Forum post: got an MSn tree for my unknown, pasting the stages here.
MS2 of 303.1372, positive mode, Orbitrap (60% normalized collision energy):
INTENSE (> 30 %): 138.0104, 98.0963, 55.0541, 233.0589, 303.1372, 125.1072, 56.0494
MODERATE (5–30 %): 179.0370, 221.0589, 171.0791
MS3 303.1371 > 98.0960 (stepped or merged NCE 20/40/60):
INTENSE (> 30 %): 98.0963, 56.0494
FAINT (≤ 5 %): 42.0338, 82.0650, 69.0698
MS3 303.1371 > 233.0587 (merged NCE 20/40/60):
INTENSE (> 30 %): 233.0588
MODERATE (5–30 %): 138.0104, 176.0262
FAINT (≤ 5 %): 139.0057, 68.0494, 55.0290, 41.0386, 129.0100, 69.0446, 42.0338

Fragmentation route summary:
C16H20ClN4+ -(C10H8ClN3)-> C6H12N+
C16H20ClN4+ -(C5H10)-> C11H10ClN4+
Adduct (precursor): [M+H]+. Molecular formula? C16H19ClN4. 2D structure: Cc1nnc(-c2cccc(Cl)c2)nc1N1CCC(C)CC1.
